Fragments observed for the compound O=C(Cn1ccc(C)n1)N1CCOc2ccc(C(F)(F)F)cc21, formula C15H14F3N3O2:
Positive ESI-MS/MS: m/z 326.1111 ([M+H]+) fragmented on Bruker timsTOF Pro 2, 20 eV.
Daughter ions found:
95.0605 241 C5H7N2+
109.0764 21
135.0810 177
196.0575 44
216.0638 27 C10H9F3NO+
306.1051 999 C15H14F2N3O2+
326.1114 791 C15H15F3N3O2+
Collision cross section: 170.3
